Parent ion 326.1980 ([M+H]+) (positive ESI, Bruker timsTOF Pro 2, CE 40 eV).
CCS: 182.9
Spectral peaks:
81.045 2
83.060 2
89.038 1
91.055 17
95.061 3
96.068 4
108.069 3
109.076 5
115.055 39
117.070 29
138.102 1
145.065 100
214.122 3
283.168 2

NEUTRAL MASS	325.1903
PRECURSOR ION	C18H24N5O+
FRAGMENTS	145.065 C10H9O+; 117.070 C9H9+; 115.055 C9H7+
DIAGNOSTIC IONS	91.055 = benzyl/tropylium
FORMULA	C18H23N5O
RDBE	10
GROUPS	amide; tertiary amine; benzene ring; pyrrolidine
SMILES	CN(C)C1CN(C(=O)c2cccc(C3CC3)c2)CC1n1ccnn1
